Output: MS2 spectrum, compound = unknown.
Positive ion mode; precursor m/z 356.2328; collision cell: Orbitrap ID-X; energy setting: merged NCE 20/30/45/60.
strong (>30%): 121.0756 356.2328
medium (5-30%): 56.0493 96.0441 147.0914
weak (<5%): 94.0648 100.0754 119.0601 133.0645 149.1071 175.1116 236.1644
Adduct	[M+H]+
Formula	C21H29N3O2
Smiles	CCCc1ccc(OCC(O)CN2CCN(c3ccccn3)CC2)cc1
